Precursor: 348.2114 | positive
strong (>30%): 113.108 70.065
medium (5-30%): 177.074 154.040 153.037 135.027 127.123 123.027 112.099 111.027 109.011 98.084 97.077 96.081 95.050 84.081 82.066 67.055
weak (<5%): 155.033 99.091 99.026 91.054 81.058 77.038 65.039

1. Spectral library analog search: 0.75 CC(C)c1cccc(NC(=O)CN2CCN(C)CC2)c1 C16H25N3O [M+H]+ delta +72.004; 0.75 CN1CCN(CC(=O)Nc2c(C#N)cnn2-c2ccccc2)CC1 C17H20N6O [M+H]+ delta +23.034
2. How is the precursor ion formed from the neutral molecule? [M+H]+
3. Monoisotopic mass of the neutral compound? 347.2031
4. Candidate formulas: C16H27F6N (-1.9 ppm), C19H29N3OS (+2.9 ppm), C15H29N3O6 (-4.4 ppm), C13H29ClF3N5 (-6.4 ppm), C16H33N3OS2 (-6.9 ppm); 27 CHNOPSFCl formulas within 10 ppm
5. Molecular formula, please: C19H29N3OS
6. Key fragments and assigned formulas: 113.108 C6H13N2+; 98.084 C5H10N2+; 70.065 C4H8N+
7. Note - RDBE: 7
8. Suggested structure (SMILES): CN1CCN(C)C(CNC(=O)C2(Sc3ccccc3)CCCC2)C1
9. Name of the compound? N-[(1,4-dimethylpiperazin-2-yl)methyl]-1-(phenylsulfanyl)cyclopentane-1-carboxamide
10. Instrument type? Bruker timsTOF Pro 2
11. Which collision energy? 60 eV
12. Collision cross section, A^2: 182.8
